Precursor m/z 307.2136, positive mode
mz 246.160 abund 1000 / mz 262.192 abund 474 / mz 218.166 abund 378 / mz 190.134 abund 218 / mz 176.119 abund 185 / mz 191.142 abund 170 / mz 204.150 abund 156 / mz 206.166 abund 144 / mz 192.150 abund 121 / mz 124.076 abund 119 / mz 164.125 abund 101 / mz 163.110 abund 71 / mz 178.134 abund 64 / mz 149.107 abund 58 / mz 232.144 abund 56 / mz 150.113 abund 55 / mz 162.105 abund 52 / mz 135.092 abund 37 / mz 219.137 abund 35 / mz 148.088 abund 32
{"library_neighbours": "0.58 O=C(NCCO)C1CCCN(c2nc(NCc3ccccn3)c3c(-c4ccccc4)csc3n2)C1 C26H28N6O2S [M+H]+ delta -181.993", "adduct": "[M+H]+", "candidate_formulas": "C9H26N10S (+0.2 ppm), C16H26N4O2 (+2.4 ppm), C15H31ClN2O2 (-3.5 ppm), C11H27ClN8 (+5.2 ppm), C13H30N4O2S (-8.6 ppm); 11 CHNOPSFCl formulas within 10 ppm", "formula": "C16H26N4O2", "precursor_ion": "C16H27N4O2+", "fragments": "262.192 C15H24N3O+; 246.160 C14H20N3O+; 218.166 C13H20N3+; 206.166 C12H20N3+; 204.150 C12H18N3+; 192.150 C11H18N3+; 190.134 C11H16N3+; 176.119 C10H14N3+", "neutral_losses": "CH3NO (formamide (or NH3 + CO)) to 262.192", "smiles": "C1(O)(C(N)=O)CCCN(c2cc(C(C)C)nc(C(C)C)n2)C1", "instrument": "Bruker timsTOF Pro 2", "collision_energy": "60 eV", "ccs": "175.2"}
